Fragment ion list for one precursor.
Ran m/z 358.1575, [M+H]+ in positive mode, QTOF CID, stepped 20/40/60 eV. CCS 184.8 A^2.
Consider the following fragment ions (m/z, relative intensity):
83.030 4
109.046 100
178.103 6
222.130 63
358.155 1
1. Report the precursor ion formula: C19H21FN3O3+
2. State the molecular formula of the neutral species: C19H20FN3O3
3. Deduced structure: Fc1ccc(CN(Cc2nc(-c3ccoc3)no2)C2CCOCC2)cc1
